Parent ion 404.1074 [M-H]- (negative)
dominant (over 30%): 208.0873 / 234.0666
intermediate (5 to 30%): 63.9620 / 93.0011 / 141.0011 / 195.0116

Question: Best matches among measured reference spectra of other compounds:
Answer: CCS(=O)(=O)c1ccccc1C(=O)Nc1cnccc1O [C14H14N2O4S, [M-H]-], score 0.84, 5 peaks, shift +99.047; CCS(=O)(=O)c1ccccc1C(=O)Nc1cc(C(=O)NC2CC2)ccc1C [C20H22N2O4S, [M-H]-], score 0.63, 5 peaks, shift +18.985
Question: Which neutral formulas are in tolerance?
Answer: C22H19N3O3S (-0.1 ppm), C15H29Cl2NO5S (+0.8 ppm), C15H16FN9O2S (+3.7 ppm); 85 CHNOPSFCl formulas within 5 ppm
Question: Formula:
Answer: C22H19N3O3S
Question: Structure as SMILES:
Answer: CCS(=O)(=O)c1ccccc1C(=O)Nc1ccccc1-c1nc2ccccc2[nH]1
Question: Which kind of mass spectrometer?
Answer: Orbitrap ID-X
Question: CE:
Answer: NCE 60%
